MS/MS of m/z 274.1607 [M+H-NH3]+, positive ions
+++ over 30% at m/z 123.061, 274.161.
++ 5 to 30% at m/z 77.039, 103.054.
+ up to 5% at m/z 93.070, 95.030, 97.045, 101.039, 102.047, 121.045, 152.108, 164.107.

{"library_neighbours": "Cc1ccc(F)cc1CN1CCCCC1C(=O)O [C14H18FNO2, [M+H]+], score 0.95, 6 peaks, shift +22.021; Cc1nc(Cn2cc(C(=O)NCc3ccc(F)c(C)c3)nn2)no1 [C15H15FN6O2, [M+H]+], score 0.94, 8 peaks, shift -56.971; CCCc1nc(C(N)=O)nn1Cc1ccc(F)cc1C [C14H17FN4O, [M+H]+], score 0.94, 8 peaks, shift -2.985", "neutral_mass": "290.1794", "candidate_formulas": "C17H23FN2O (+1.8 ppm), C7H21F3N8O (+3.2 ppm), C16H28ClFO (-4.5 ppm), C9H22N8O3 (-5.2 ppm), C12H26N4O2S (+8.0 ppm); 13 CHNOPSFCl formulas within 10 ppm", "formula": "C17H23FN2O", "fragments": "123.061 C8H8F+, 103.054 C8H7+, 97.045 C6H6F+, 77.039 C6H5+", "diagnostic_ions": "77.039 = phenyl", "groups": "amide; primary amine; benzene ring; aryl fluoride", "smiles": "Cc1cc(F)ccc1CN(C)C(=O)C1CC2CC(N)C2C1", "name": "rac-(1R,5R,6S)-6-amino-N-[(4-fluoro-2-methylphenyl)methyl]-N-methylbicyclo[3.2.0]heptane-3-carboxamide", "instrument": "Bruker timsTOF Pro 2", "collision_energy": "stepped 20/40/60 eV", "ccs": "161.6"}
